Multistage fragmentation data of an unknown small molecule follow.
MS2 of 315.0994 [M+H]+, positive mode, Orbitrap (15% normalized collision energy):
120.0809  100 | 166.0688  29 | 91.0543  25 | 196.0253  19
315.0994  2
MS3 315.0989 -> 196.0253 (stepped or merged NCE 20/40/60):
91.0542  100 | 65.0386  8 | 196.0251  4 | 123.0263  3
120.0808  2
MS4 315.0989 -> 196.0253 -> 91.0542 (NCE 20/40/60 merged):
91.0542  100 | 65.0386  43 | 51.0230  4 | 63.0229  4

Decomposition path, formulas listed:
C17H19N2S2+ -(C8H9N)-> C9H10NS2+ -(C2H3NS2)-> C7H7+
Write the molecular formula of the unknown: C17H18N2S2
Assigned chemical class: Benzene and substituted derivatives / Benzylamines
State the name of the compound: Sulbentine
What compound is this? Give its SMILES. N1(Cc2ccccc2)CN(Cc2ccccc2)CSC1=S
